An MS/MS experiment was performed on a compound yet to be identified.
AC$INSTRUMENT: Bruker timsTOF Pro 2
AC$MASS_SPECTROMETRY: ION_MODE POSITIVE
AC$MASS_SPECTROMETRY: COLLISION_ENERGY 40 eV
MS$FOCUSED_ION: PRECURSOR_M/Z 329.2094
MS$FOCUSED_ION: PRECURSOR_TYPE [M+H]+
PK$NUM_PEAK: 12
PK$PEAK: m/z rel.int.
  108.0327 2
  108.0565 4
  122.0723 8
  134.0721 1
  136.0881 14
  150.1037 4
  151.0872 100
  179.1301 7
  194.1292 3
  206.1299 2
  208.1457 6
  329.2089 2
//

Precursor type [M+H]+; M(neutral) = 329.2094 - 1.0073 = 328.2021 Da.
Mass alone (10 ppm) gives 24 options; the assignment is C17H24N6O, error +2.9 ppm, RDBE 9.
Proposed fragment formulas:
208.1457 C11H18N3O+, loss of C6H7N3
179.1301 C9H15N4+, loss of C8H10N2O
151.0872 C8H11N2O+, loss of C9H14N4
150.1037 C8H12N3+, loss of C9H13N3O
136.0881 C7H10N3+, loss of C10H15N3O
122.0723 C6H8N3+, loss of C11H17N3O
108.0565 C5H6N3+, loss of C12H19N3O
Structure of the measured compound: 1-[3-(2-methylpropyl)-1H-pyrazole-5-carbonyl]-4-(pyrimidin-2-yl)-1,4-diazepane, C17H24N6O, CC(C)Cc1cc(C(=O)N2CCCN(c3ncccn3)CC2)[nH]n1.
